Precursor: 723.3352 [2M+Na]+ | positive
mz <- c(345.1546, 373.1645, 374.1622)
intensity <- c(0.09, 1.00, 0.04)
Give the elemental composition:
C20H22N4O2
What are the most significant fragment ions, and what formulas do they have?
373.1645 C20H22N4NaO2+
Which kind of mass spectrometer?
Bruker timsTOF Pro 2
CE:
20 eV
Collision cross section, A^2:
257.8
